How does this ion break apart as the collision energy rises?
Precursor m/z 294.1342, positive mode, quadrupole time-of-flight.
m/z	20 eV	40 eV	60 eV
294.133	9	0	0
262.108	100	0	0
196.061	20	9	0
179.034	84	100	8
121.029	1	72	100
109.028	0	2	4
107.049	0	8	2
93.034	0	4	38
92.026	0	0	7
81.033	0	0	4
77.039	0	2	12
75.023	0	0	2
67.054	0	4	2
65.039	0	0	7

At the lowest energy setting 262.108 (C14H16NO4+) is the base peak; at the highest, 121.029 (C7H5O2+) is.
Question: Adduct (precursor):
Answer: [M+H]+
Question: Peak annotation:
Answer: 262.108 C14H16NO4+; 196.061 C9H10NO4+; 179.034 C9H7O4+; 121.029 C7H5O2+; 93.034 C6H5O+; 77.039 C6H5+
Question: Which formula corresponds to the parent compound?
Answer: C15H19NO5
Question: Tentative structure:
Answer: OC(=O)COc1ccc(C(=O)NC2CCCC2OC)cc1
